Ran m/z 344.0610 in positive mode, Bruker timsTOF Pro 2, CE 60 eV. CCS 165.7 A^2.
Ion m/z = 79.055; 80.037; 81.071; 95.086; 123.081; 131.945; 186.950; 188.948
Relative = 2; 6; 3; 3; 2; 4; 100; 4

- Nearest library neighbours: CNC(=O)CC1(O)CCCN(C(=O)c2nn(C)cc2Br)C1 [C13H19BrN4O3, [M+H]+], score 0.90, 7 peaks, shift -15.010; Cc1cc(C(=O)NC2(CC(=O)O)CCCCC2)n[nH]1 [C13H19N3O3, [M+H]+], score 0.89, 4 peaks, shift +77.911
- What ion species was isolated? [M+H]+
- What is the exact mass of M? 343.0532
- Give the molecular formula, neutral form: C13H18BrN3O3
- Groups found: carboxylic acid, amide, pyrazole, aryl bromide
- Deduced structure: Cn1cc(Br)c(C(=O)NC2(CC(=O)O)CCCCC2)n1
